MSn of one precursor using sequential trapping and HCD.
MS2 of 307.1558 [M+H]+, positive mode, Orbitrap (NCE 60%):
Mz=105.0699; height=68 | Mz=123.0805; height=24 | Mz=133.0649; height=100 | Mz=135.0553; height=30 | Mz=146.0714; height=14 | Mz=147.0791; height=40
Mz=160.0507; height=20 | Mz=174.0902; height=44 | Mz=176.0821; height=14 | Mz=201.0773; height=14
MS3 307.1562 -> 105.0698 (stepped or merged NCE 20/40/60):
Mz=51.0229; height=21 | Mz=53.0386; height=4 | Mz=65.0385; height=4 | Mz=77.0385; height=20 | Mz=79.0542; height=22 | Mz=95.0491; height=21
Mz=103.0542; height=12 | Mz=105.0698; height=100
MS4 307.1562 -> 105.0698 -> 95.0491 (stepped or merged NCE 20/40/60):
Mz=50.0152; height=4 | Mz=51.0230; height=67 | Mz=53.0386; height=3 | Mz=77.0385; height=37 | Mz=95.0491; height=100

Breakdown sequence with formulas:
C18H19N4O+ -(C10H10N4O)-> C8H9+
{"formula": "C18H18N4O", "smiles": "c1(NC(=O)c2cc(C)ccc2C)ccc(-n2ccnc2C)nc1"}
